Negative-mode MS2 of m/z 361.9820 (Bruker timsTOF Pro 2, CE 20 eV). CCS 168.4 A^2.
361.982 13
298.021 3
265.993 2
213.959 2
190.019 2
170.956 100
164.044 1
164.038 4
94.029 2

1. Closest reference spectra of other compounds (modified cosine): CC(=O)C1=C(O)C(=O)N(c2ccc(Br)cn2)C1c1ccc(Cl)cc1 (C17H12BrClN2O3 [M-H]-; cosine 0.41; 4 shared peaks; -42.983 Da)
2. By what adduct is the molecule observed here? [M-H]-
3. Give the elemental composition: C11H14BrN3O4S
4. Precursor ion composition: C11H13BrN3O4S-
5. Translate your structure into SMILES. COC1CS(=O)(=O)CC1NC(=O)Nc1ccncc1Br
